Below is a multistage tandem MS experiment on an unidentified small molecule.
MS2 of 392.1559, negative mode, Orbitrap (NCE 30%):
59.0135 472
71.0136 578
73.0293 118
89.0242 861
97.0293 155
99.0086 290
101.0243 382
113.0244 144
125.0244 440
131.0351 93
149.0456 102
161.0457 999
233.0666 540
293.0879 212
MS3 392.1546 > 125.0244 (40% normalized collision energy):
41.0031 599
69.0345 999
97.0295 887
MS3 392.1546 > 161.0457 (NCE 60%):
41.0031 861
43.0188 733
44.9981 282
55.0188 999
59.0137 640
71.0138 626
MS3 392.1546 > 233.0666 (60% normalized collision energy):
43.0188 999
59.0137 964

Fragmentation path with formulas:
C16H26NO10- -(C10H21NO7)-> C6H5O3-
C16H26NO10- -(C10H17NO5)-> C6H9O5-
C16H26NO10- -(C7H13NO3)-> C9H13O7-
{"adduct": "[M-H]-", "formula": "C16H27NO10", "class": "Organic oxygen compounds > Organooxygen compounds > Carbohydrates and carbohydrate conjugates", "smiles": "CC(C)C(C#N)OC1OC(COC2OCC(O)(CO)C2O)C(O)C(O)C1O"}
